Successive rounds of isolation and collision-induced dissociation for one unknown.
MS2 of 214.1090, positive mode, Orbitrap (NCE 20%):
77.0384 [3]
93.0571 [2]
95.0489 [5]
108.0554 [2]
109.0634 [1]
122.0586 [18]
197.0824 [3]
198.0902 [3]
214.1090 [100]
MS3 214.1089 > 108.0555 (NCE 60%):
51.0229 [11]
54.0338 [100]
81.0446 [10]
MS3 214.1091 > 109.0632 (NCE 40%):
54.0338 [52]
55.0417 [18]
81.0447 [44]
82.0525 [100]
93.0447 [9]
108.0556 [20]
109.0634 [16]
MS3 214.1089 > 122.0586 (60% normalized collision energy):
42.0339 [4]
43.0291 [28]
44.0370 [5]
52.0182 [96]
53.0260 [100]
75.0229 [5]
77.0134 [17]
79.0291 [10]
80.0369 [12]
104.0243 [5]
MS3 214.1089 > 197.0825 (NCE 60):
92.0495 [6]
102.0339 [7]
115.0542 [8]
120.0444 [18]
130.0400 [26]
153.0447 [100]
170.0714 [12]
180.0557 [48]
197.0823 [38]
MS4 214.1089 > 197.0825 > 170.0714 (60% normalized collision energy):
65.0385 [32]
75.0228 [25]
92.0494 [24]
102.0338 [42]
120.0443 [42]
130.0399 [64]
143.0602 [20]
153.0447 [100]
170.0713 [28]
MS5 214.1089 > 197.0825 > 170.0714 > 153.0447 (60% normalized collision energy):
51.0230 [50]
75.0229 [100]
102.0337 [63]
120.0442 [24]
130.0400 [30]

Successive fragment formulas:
C11H12N5+ -(C6H6N2)-> C5H6N3+
C11H12N5+ -(C6H5N2)-> C5H7N3+
C11H12N5+ -(C6H6N)-> C5H6N4+
C11H12N5+ -(H3N)-> C11H9N4+ -(CHN)-> C10H8N3+ -(H3N)-> C10H5N2+
Adduct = [M+H]+
Formula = C11H11N5
Smiles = Nc1ccc(N=Nc2ccccc2)c(N)n1
Name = phenazopyridine
